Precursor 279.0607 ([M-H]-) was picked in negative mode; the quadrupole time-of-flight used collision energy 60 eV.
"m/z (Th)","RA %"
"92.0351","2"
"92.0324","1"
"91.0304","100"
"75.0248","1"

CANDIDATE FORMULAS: C13H13FN2O2S (-0.7 ppm), C12H12N2O6 (-5.6 ppm), C13H10F2N2O3 (+7.2 ppm); 43 CHNOPSFCl formulas within 10 ppm
FORMULA: C13H13FN2O2S
PRECURSOR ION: C13H12FN2O2S-
RDBE: 8
SMILES: Cc1cccc(NS(=O)(=O)Cc2cccc(F)c2)n1
NAME: 1-(3-fluorophenyl)-N-(6-methylpyridin-2-yl)methanesulfonamide
